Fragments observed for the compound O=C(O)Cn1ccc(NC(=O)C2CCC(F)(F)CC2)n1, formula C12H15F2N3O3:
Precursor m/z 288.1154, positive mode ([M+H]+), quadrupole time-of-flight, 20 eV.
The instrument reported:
strong [above 30% of base peak]: m/z 268.110 [C12H15FN3O3+], 288.116 [C12H16F2N3O3+]
medium [5-30%]: m/z 220.109, 222.104 [C11H13FN3O+], 250.100
weak [below 5%]: m/z 142.061 [C5H8N3O2+], 248.103 [C12H14N3O3+], 270.106 [C12H14F2N3O2+]
CCS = 168.5
